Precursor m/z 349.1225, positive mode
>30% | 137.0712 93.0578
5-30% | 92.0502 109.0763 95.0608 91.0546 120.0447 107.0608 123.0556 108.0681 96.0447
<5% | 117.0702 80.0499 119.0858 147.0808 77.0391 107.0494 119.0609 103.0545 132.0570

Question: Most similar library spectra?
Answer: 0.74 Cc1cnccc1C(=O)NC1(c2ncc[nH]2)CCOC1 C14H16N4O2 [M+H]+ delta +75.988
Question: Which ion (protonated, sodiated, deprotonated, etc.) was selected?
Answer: [M+H]+
Question: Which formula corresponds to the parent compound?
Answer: C17H20N2O4S
Question: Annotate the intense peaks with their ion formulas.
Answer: 137.0712 C7H9N2O+, 120.0447 C7H6NO+, 109.0763 C6H9N2+, 107.0608 C6H7N2+, 95.0608 C5H7N2+, 93.0578 C6H7N+, 92.0502 C6H6N+, 91.0546 C7H7+
Question: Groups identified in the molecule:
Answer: methoxy, sulfonamide, benzene ring, pyridine
Question: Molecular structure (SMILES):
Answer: O=S(=O)(Nc1nc(C)ccc1OC)c1ccc2c(c1)CC(C)(C)O2
Question: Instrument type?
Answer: Bruker timsTOF Pro 2
Question: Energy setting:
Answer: 60 eV
Question: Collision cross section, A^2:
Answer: 185.8
